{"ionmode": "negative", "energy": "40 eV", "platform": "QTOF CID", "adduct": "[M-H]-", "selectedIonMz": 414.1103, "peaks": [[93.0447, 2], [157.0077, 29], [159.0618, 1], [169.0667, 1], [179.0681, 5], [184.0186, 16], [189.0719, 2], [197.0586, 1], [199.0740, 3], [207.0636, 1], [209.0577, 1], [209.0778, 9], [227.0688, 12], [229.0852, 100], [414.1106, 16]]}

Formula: C18H20F3N3O3S
Smiles: C1COCCC1(CNc1ncccc1S(N)(=O)=O)c1cccc(C(F)(F)F)c1
